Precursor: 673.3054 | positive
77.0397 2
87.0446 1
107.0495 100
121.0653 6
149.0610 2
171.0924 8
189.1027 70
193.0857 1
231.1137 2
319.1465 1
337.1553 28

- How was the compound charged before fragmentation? [2M+H]+
- Molecular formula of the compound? C20H20N2O3
- Formula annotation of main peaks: 337.1553 C20H21N2O3+, 189.1027 C11H13N2O+, 107.0495 C7H7O+
- Any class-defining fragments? 107.0495 = hydroxybenzyl
- Annotation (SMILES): N#Cc1cccc(C2CN(C(=O)CCc3ccc(O)cc3)CCO2)c1
- Best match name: 3-{4-[3-(4-hydroxyphenyl)propanoyl]morpholin-2-yl}benzonitrile
- Instrument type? Bruker timsTOF Pro 2
- Which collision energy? 60 eV
- CCS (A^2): 248.1
